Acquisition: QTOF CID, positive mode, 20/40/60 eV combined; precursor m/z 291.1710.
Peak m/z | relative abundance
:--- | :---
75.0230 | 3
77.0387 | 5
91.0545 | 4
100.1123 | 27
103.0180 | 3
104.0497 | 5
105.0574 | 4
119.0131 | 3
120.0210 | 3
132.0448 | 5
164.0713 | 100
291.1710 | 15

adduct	[M+H]+
diagnostic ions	77.0387 = phenyl
formula	C16H22N2O3
groups	ester, amide, methoxy, aniline nitrogen, benzene ring
smiles	c1cc(NCC(=O)N2CCCCCC2)ccc1C(=O)OC
